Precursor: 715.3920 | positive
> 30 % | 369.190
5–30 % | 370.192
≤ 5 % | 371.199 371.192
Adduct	[2M+Na]+
Formula	C18H26N4O3
Instrument	Bruker timsTOF Pro 2
Collision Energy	40 eV
Ccs	268.6
